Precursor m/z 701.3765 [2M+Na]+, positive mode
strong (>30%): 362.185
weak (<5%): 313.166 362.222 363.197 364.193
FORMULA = C20H25N3O2
FRAGMENTS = 362.185 C20H25N3NaO2+
INSTRUMENT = Bruker timsTOF Pro 2
COLLISION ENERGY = 20 eV
CCS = 269.8
